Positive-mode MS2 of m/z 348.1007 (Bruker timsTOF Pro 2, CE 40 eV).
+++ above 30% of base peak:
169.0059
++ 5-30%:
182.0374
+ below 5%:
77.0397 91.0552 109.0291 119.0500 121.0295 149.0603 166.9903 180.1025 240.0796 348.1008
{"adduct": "[M+H]+", "candidate_formulas": "C18H18ClNO4 (+2.8 ppm), C15H20F2NO2PS (+4.0 ppm), C12H10F5N7 (+4.7 ppm), C17H13N7S (-5.4 ppm), C14H14FN7OS (-8.7 ppm); 88 CHNOPSFCl formulas within 10 ppm", "formula": "C18H18ClNO4", "precursor_ion": "C18H19ClNO4+", "name": "3-chloro-2-({[(2,3-dihydro-1,4-benzodioxin-2-yl)methyl](methyl)amino}methyl)benzoic acid", "smiles": "CN(Cc1c(Cl)cccc1C(=O)O)CC1COc2ccccc2O1"}
